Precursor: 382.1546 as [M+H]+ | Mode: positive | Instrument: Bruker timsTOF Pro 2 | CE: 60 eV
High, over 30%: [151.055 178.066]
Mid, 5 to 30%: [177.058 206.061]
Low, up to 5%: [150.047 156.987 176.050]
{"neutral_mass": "381.1477", "precursor_ion": "C24H20N3O2+", "fragments": "206.061 C14H8NO+; 178.066 C13H8N+; 177.058 C13H7N+; 151.055 C12H7+", "formula": "C24H19N3O2", "rdbe": "17", "groups": "amide; lactam; nitrile; benzene ring", "smiles": "c1(C(=O)Nc2ccc(N3CCCC3=O)cc2)ccccc1-c1ccccc1C#N"}
